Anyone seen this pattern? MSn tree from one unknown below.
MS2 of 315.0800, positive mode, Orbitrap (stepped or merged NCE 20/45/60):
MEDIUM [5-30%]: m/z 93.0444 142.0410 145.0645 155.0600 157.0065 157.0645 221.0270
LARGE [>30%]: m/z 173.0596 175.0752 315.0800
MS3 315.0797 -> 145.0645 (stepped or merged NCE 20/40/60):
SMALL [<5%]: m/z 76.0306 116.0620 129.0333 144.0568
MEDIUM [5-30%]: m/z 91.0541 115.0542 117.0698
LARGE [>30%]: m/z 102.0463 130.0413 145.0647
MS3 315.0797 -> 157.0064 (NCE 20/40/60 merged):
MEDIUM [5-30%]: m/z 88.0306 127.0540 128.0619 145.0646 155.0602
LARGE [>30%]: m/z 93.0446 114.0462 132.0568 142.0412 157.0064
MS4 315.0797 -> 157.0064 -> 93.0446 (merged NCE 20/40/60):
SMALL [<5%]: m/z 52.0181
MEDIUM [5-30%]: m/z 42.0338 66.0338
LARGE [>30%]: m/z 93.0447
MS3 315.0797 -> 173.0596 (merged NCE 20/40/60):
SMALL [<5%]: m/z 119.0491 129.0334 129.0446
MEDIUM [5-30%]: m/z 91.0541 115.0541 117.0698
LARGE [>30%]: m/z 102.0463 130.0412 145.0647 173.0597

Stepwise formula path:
C16H15N2O3S+ -(C6H6N2O2S)-> C10H9O+
C16H15N2O3S+ -(C11H10O)-> C5H5N2O2S+ -(O2S)-> C5H5N2+
adduct	[M+H]+
formula	C16H14N2O3S
smiles	c1ccc2c(S(=O)(=O)Nc3ccncc3)ccc(OC)c2c1
